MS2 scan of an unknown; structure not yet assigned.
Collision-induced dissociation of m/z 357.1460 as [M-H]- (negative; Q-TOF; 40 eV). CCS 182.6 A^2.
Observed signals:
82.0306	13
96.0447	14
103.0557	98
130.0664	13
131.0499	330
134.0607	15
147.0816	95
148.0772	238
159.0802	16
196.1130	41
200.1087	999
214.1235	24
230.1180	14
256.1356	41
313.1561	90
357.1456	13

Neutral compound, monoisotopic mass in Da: 358.1529. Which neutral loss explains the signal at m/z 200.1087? C6H7NO4. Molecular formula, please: C19H22N2O5. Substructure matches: carboxylic acid, amide, benzene ring. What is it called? 2-(2-{[4-(3-methyl-1,2-oxazol-5-yl)oxan-4-yl]carbamoyl}ethyl)benzoic acid. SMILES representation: Cc1cc(C2(NC(=O)CCc3ccccc3C(=O)O)CCOCC2)on1.
